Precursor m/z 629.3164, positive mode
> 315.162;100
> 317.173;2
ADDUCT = [2M+H]+
FORMULA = C17H19FN4O
PRECURSOR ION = C34H39F2N8O2+
RDBE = 10
INSTRUMENT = Bruker timsTOF Pro 2
COLLISION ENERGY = 20 eV
CCS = 238.8
